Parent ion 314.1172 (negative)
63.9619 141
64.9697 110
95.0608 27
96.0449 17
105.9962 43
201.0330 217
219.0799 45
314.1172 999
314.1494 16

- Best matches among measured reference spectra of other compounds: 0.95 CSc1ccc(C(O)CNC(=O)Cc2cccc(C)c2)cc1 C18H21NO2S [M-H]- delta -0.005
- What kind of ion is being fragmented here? [M-H]-
- Suggest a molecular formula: C13H21N3O4S
- Note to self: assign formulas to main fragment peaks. 201.0330 C7H9N2O3S-; 64.9697 HO2S-; 63.9619 O2S-
- Structure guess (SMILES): Cc1noc(C)c1S(=O)(=O)NC1CN(C2CCOCC2)C1
- Chemical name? 3,5-Dimethyl-N-[1-(oxan-4-yl)azetidin-3-yl]-1,2-oxazole-4-sulfonamide
- Instrument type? Orbitrap ID-X
- Collision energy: NCE 20/45/60 merged
